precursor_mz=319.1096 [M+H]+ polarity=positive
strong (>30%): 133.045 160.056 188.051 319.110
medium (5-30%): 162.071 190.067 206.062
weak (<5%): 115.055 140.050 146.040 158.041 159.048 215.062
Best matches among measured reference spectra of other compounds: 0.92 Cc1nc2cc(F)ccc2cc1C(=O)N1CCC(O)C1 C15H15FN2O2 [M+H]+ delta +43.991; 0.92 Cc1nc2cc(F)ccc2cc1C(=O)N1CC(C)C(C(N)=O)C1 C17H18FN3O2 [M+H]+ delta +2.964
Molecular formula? C16H15FN2O4
Precursor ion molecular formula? C16H16FN2O4+
Structure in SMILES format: Cc1nc2cc(F)ccc2cc1C(=O)N1CCOCC1C(=O)O
Instrument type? Bruker timsTOF Pro 2
Energy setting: 20/40/60 eV combined
Collision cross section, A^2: 171.9
